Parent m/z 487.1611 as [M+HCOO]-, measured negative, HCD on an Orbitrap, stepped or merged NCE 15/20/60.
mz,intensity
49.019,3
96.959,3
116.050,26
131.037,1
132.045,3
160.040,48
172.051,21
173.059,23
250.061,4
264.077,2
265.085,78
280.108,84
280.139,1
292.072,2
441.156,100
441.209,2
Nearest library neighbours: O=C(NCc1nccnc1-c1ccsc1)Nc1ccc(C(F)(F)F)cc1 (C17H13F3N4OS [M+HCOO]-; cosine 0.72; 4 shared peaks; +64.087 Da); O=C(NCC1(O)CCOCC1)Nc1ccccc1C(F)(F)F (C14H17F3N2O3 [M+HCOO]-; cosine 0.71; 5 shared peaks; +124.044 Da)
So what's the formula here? C25H22N4O4
Assigned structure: COc1ccc(-n2c(C)nc3ccc(NC(=O)CNC(=O)c4ccccc4)cc3c2=O)cc1
